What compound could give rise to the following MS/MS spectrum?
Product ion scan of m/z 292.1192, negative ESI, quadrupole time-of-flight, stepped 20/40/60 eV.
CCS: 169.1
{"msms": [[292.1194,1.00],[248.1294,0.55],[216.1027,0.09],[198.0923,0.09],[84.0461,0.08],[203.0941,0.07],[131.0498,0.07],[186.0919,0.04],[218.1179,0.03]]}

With [M-H]- as the ion type, we get M = 292.1192 + 1.0073 = 293.1265.
23 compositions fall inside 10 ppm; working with C15H19NO5 (+0.5 ppm; RDBE 7).
Fragments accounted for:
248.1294 C14H18NO3-, loss of carbon dioxide (CO2)
216.1027 C13H14NO2-, loss of C2H4O3
198.0923 C13H12NO-, loss of C2H6O4
131.0498 C9H7O-, loss of C6H11NO4
84.0461 C4H6NO-, loss of C11H12O4
Fragment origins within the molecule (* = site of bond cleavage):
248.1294 *c1ccc(CCC(=O)NC2COCC2OC)cc1
216.1027 *c1ccc(CCC(=O)NC2COCC2*)cc1
84.0461 *NC1COCC1*
The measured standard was rac-4-(2-{[(3R,4R)-4-methoxyoxolan-3-yl]carbamoyl}ethyl)benzoic acid (C15H19NO5), SMILES COC1COCC1NC(=O)CCc1ccc(C(=O)O)cc1.
